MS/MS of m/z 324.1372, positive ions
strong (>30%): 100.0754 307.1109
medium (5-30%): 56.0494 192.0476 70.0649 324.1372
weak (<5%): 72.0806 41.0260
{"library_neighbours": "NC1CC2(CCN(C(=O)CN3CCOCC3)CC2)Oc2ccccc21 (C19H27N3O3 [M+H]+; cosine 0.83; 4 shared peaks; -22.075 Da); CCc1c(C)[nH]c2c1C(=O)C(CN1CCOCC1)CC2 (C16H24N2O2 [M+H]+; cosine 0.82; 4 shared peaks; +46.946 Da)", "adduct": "[M+H]+", "candidate_formulas": "C15H21N3O3S (-1.4 ppm), C15H18F5NO (-2.9 ppm), C16H22NO4P (+4.0 ppm); 20 CHNOPSFCl formulas within 5 ppm", "formula": "C15H21N3O3S", "smiles": "NC(=O)c1c(NC(=O)CN2CCOCC2)sc2c1CCCC2", "instrument": "Orbitrap ID-X, MSn scans merged into one pseudo-MS2", "collision_energy": "merged NCE 20/30/40/60"}
